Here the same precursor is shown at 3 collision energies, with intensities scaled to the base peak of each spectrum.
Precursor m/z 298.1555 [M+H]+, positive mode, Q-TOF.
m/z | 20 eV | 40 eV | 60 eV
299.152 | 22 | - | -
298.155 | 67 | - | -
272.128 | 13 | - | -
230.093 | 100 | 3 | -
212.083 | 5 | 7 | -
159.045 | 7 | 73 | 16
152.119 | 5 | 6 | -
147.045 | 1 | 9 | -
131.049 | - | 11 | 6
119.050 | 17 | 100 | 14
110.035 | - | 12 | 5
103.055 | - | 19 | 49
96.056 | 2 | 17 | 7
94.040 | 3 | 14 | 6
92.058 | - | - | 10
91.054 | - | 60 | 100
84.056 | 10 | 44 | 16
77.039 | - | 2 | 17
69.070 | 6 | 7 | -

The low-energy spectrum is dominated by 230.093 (C12H12N3O2+), the high-energy spectrum by 91.054 (C7H7+).
fragments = 230.093 C12H12N3O2+, 131.049 C9H7O+, 119.050 C8H7O+, 110.035 C4H4N3O+, 103.055 C8H7+, 96.056 C4H6N3+, 94.040 C4H4N3+, 91.054 C7H7+
formula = C17H19N3O2
smiles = CC(C1CC1)n1nccc1NC(=O)C1COc2ccccc21
